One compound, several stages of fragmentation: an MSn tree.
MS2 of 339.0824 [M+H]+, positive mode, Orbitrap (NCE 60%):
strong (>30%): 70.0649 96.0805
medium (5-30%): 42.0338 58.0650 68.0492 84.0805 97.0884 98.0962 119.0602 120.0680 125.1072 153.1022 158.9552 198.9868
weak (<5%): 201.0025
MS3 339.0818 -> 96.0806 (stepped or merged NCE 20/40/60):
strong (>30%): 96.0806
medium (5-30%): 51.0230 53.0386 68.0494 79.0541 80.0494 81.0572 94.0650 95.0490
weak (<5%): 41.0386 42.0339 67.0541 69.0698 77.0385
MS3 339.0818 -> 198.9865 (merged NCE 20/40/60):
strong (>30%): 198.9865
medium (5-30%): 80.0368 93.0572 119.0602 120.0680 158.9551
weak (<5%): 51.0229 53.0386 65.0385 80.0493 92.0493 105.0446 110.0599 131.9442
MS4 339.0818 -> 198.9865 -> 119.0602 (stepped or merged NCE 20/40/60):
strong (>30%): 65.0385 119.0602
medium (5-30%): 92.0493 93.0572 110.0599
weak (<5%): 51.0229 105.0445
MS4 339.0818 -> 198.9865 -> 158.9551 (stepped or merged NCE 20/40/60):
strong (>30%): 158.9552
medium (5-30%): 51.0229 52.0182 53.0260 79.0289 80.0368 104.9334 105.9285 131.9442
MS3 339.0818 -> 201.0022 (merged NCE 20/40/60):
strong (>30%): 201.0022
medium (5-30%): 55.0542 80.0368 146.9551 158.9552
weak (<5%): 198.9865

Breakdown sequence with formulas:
C14H20BrN4O+ -(C8H10BrN3O)-> C6H10N+
C14H20BrN4O+ -(C7H12N2O)-> C7H8BrN2+ -(BrH)-> C7H7N2+
C14H20BrN4O+ -(C7H12N2O)-> C7H8BrN2+ -(C3H4)-> C4H4BrN2+
C14H20BrN4O+ -(C7H10N2O)-> C7H10BrN2+
Q: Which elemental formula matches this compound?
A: C14H19BrN4O
Q: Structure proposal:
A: O=C1C(N2CC(Cn3cc(Br)cn3)C2)CCN1C1CC1
